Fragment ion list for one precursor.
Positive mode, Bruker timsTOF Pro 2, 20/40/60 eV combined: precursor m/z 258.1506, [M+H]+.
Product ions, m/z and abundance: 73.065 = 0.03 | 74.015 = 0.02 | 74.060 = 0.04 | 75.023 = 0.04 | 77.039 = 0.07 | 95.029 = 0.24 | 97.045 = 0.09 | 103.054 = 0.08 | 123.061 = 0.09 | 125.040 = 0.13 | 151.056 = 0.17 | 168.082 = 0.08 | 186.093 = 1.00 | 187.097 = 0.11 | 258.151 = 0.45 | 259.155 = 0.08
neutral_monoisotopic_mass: 257.1427. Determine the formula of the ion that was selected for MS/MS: C13H21FNO3+. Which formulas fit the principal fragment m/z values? 186.093 C9H13FNO2+, 151.056 C9H8FO+, 125.040 C7H6FO+, 97.045 C6H6F+, 95.029 C6H4F+. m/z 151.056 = C9H8FO+. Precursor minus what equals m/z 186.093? C4H8O. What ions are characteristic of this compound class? 77.039 = phenyl. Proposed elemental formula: C13H20FNO3. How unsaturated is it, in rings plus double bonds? 4. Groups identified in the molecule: alcohol, secondary amine, benzene ring, aryl fluoride. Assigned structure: CC(C)(CO)NCC(O)COc1ccc(F)cc1.
